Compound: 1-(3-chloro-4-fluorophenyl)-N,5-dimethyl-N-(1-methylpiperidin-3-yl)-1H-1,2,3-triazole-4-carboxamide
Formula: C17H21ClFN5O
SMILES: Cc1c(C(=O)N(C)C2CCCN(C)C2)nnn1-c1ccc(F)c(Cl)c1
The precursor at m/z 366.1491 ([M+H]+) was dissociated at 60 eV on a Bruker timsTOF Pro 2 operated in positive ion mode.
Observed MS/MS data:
<ions>
  <Peak mz="212.0282" intensity="23"/>
  <Peak mz="210.0129" intensity="66"/>
  <Peak mz="182.0173" intensity="134"/>
  <Peak mz="170.0181" intensity="75"/>
  <Peak mz="162.0721" intensity="38"/>
  <Peak mz="156.9967" intensity="36"/>
  <Peak mz="148.0559" intensity="50"/>
  <Peak mz="147.0488" intensity="22"/>
  <Peak mz="128.9908" intensity="129"/>
  <Peak mz="108.9846" intensity="28"/>
  <Peak mz="98.0975" intensity="1000"/>
  <Peak mz="96.0821" intensity="123"/>
  <Peak mz="84.0822" intensity="30"/>
  <Peak mz="83.0745" intensity="24"/>
  <Peak mz="70.0669" intensity="131"/>
</ions>
